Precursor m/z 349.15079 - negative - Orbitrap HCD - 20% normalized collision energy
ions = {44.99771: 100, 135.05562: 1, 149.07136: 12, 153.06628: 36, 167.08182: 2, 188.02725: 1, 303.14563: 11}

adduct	[M+HCOO]-
formula	C15H20N4O3
fragments	303.14563 C15H19N4O3-; 153.06628 C7H9N2O2-; 149.07136 C8H9N2O-
smiles	NC(=O)C1CCCCN1C(=O)Cn1cnc2c(c1=O)CCC2
